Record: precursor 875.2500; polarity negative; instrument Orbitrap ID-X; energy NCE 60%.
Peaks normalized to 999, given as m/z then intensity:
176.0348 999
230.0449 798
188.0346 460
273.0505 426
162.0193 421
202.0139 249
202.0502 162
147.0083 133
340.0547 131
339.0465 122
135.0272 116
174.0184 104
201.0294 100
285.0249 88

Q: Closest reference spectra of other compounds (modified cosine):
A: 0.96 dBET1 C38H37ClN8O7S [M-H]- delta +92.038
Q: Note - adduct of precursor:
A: [M+Cl]-
Q: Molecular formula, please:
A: C42H45ClN8O7S
Q: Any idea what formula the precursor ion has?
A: C42H45Cl2N8O7S-
Q: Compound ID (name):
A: dBET6
Q: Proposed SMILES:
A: Cc1sc2c(c1C)C(c1ccc(Cl)cc1)=NC(CC(=O)NCCCCCCCCNC(=O)COc1cccc3c1C(=O)N(C1CCC(=O)NC1=O)C3=O)c1nnc(C)n1-2
